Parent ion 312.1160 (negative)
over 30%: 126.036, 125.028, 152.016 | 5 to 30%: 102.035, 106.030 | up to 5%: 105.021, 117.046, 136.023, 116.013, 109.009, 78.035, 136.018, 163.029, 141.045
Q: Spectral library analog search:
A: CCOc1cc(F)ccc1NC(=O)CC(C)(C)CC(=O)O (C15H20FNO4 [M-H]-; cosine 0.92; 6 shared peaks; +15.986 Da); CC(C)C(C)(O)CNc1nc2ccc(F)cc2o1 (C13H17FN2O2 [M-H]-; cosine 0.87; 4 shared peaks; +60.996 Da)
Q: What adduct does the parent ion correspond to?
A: [M-H]-
Q: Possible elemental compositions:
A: C19H20ClNO (-0.2 ppm), C17H16FN3O2 (+2.0 ppm), C9H23N5O3S2 (-3.1 ppm), C12H14F3N7 (-9.6 ppm); 35 CHNOPSFCl formulas within 10 ppm
Q: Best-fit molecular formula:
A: C17H16FN3O2
Q: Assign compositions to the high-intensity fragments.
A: 152.016 C7H3FNO2-; 126.036 C6H5FNO-; 125.028 C6H4FNO-; 106.030 C6H4NO-; 102.035 C7H4N-
Q: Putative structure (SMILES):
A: N(CC(=O)Nc1ccc(F)cc1OCC)c1ccc(C#N)cc1
Q: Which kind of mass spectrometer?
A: Bruker timsTOF Pro 2
Q: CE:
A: 60 eV
Q: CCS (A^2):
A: 175.6
